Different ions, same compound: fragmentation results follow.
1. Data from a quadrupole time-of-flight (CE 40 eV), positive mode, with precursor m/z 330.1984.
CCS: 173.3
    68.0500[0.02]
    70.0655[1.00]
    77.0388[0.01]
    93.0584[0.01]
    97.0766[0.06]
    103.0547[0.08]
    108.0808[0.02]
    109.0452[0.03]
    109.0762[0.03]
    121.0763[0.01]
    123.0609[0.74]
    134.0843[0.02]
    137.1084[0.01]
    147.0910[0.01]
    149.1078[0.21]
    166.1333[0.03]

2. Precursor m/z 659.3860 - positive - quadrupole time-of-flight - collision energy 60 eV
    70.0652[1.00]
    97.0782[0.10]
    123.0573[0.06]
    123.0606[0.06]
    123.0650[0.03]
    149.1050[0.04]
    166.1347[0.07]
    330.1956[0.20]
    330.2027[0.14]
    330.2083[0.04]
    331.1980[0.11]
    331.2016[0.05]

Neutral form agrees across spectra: 329.1911 from 330.1984 as [M+H]+, 329.1894 from 659.3860 as [2M+H]+.
Molecular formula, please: C19H24FN3O
Formula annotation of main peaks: from the [M+H]+ precursor, 149.1078 C9H13N2+; 123.0609 C8H8F+; 103.0547 C8H7+; 97.0766 C5H9N2+; 70.0655 C4H8N+
Which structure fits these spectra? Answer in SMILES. Cc1n[nH]c(C)c1C1CCCN1C(=O)CC(C)c1ccc(F)cc1
